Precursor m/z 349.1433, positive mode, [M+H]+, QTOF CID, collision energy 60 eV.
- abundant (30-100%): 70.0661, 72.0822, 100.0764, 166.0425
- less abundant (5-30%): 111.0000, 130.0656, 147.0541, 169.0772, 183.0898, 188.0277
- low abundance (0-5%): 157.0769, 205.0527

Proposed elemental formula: C17H21ClN4O2. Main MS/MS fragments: 205.0527 C11H10ClN2+, 188.0277 C11H7ClN+, 157.0769 C10H9N2+, 147.0541 C8H7N2O+, 111.0000 C6H4Cl+, 100.0764 C5H10NO+, 72.0822 C4H10N+, 70.0661 C4H8N+. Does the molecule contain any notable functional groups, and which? amide, tertiary amine, benzene ring, morpholine, pyrazole, aryl chloride. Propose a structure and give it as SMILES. CCc1c(NC(=O)C2CN(C)CCO2)cnn1-c1cccc(Cl)c1.
